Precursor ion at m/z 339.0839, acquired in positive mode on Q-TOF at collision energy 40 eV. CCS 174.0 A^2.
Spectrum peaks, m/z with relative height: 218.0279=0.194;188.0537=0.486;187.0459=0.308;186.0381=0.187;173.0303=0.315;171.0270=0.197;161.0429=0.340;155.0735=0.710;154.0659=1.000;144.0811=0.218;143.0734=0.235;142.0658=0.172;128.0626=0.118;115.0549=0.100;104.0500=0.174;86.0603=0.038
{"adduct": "[M+H]+", "precursor_ion": "C15H19N2O3S2+", "formula": "C15H18N2O3S2", "groups": "tertiary amine; aniline nitrogen; sulfonamide; benzene ring; morpholine; thiophene", "smiles": "O=S(=O)(Nc1cccc(CN2CCOCC2)c1)c1cccs1"}
